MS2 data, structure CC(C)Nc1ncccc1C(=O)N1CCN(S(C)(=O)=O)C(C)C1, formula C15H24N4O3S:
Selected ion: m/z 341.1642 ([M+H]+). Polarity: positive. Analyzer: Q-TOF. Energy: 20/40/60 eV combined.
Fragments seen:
{m_z: 341.1648, rel: 1000; m_z: 299.1173, rel: 81; m_z: 163.0871, rel: 700; m_z: 145.0765, rel: 878; m_z: 123.0553, rel: 54; m_z: 121.0401, rel: 536; m_z: 104.0499, rel: 34; m_z: 93.0451, rel: 279}
Collision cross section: 171.9
